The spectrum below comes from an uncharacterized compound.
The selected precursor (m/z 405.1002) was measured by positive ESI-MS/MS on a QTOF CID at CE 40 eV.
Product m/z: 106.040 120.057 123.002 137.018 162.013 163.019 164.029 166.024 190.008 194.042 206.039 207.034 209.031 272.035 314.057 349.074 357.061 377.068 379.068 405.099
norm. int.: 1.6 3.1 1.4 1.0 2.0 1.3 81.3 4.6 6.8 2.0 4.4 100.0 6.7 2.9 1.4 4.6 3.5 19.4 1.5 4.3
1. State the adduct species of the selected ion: [M+H]+
2. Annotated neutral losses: C2H4 (ethylene) to 377.068
3. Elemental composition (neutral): C19H15F3N4OS
4. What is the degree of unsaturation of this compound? 13
5. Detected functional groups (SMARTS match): amide, benzene ring, thiazole, pyrimidine, trifluoromethyl
6. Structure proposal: FC(F)(F)c1cccc(C2(NC(=O)c3cnc(-c4ncccn4)s3)CCC2)c1
